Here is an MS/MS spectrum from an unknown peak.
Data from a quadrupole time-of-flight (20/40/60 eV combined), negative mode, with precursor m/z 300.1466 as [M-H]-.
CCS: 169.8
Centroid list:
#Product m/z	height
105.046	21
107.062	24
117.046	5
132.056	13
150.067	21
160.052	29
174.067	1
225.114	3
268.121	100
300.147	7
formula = C15H19N5O2
groups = amide, methoxy, pyrrolidine, imidazole, pyrimidine
smiles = Cc1ncc(C(=O)N2CC(OC)CC2c2ncc[nH]2)c(C)n1
